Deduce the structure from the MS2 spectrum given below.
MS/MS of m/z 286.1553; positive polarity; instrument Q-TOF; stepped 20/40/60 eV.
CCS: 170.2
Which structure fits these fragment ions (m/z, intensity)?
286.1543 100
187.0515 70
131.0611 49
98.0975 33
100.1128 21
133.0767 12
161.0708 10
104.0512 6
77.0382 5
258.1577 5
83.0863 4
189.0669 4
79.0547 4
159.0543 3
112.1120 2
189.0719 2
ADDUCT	[M+H]+
FORMULA	C16H19N3O2
SMILES	O=C(Cn1c(=O)cnc2ccccc21)N1CCCCCC1
